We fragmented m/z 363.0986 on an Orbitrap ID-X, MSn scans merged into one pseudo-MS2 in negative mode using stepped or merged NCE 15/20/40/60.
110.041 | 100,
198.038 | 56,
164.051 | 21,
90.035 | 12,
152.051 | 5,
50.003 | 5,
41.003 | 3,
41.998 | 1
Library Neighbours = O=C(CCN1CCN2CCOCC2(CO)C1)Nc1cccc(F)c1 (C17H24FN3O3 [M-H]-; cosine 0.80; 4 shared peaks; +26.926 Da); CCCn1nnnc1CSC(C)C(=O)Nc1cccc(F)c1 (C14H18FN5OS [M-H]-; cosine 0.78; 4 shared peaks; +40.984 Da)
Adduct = [M-H]-
Formula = C18H18F2N2O2S
Name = 3-{[3-(3-fluoroanilino)-3-oxopropyl]sulfanyl}-N-(3-fluorophenyl)propanamide
Smiles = N(C(=O)CCSCCC(=O)Nc1cccc(F)c1)c1cccc(F)c1
